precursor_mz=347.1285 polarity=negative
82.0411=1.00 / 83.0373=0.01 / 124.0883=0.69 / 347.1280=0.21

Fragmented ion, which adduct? [M-H]-
Possible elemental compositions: C10H21ClN10S (-0.6 ppm), C17H21ClN4O2 (+1.4 ppm), C12H26F2N2O3S2 (+1.4 ppm), C11H23ClF2N4O4 (-5.2 ppm); 82 CHNOPSFCl formulas within 10 ppm
MolecularFormula: C17H21ClN4O2
Annotate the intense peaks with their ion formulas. 124.0883 C6H10N3-, 82.0411 C3H4N3-
In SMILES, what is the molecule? CC(C)n1nccc1NC(=O)NC1CCOC1c1ccc(Cl)cc1
Name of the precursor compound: 1-[2-(4-chlorophenyl)oxolan-3-yl]-3-[1-(propan-2-yl)-1H-pyrazol-5-yl]urea
Which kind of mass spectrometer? Bruker timsTOF Pro 2
Energy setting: stepped 20/40/60 eV
Collision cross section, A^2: 189.1
